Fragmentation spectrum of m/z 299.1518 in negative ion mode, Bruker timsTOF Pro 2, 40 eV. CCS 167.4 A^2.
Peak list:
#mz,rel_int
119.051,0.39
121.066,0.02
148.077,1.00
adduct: [M-H]-
candidate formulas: C16H20N4O2 (+1.5 ppm), C13H21FN4O3 (-2.3 ppm), C14H25N2O3P (-4.0 ppm), C9H25FN6S2 (+8.2 ppm); 26 CHNOPSFCl formulas within 10 ppm
formula: C16H20N4O2
smiles: C1CN(C(=O)NCCc2cnn(C)c2)Cc2cc(O)ccc21
